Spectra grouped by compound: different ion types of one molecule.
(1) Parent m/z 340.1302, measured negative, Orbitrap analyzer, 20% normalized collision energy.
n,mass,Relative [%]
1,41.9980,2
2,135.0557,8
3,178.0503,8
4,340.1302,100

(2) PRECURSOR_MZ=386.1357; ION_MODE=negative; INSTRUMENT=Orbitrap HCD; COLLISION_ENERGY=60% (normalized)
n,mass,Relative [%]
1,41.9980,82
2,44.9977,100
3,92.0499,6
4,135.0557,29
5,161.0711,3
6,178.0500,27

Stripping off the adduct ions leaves 341.1375 from 340.1302 as [M-H]-; 341.1375 from 386.1357 as [M+HCOO]-.
What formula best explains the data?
C18H19N3O4
Product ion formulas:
from the [M+HCOO]- precursor, 92.0499 C6H6N-, 41.9980 CNO-
Compound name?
N-{2-[(2,3-dihydro-1,4-benzodioxin-6-ylcarbonyl)amino]ethyl}-6-methylpyridine-3-carboxamide
Connectivity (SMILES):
Cc1ccc(C(=O)NCCNC(=O)c2ccc3c(c2)OCCO3)cn1
